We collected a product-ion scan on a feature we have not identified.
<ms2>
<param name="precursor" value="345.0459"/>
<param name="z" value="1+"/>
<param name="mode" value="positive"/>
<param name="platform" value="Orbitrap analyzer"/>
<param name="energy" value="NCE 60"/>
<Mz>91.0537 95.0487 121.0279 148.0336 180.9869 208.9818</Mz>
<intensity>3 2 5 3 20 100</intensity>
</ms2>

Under [M+H]+, neutral M equals 345.0459 - 1.0073 = 344.0386 Da.
Mass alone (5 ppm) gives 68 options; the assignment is C17H13ClN2O2S, error 0.0 ppm, RDBE 12.
The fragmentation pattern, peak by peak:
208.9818 C10H6ClOS+, loss of C7H8N2O
180.9869 C9H6ClS+, loss of C8H8N2O2
Here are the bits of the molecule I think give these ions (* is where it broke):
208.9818 *C(=O)c1sc2cc(C)ccc2c1Cl
180.9869 *c1sc2cc(C)ccc2c1Cl
Assigned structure Cc1ccc2c(Cl)c(C(=O)Nc3ccc(C(N)=O)cc3)sc2c1; molecular formula C17H13ClN2O2S.
